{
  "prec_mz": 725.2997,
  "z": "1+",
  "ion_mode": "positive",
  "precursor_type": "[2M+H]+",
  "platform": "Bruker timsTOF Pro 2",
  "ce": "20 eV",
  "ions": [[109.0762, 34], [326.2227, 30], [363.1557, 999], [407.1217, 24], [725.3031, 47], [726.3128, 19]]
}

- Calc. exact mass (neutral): 362.1478
- Give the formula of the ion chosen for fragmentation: C36H45N4O12+
- Write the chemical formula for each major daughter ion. 363.1557 C18H23N2O6+; 109.0762 C6H9N2+
- Formula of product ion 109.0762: C6H9N2+
- Molecular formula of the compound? C18H22N2O6
- Rings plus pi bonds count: 9
- Which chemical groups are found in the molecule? carboxylic acid, amide, lactam, methoxy, benzene ring, pyrrolidine
- Compound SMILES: COc1ccc(N2CC(C(=O)N3CCCC3C(=O)O)CC2=O)c(OC)c1
